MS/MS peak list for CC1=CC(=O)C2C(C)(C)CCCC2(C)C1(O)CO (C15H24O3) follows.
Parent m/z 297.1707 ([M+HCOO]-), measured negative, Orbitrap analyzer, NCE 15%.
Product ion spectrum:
44.998; 100 / 221.154; 19 "C14H21O2-" / 297.169; 18 / 251.164; 15 "C15H23O3-" / 219.138; 12 "C14H19O2-" / 191.144; 2 "C13H19O-"
